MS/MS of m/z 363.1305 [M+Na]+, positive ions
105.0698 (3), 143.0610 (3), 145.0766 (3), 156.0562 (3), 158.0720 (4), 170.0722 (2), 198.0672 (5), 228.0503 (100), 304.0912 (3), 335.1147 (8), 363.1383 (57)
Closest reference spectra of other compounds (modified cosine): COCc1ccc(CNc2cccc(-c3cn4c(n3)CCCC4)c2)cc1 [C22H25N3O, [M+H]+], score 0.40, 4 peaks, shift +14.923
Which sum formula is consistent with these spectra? C19H20N2O4
Fragment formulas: 228.0503 C10H9N2NaO3+; 198.0672 C13H10O2+; 158.0720 C11H10O+; 156.0562 C11H8O+
What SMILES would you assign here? CCCc1ccc(OCc2ccc(C(=O)Nc3cc(C)on3)o2)cc1
MS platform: Orbitrap ID-X, MSn scans merged into one pseudo-MS2
Energy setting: stepped or merged NCE 20/30/40/60
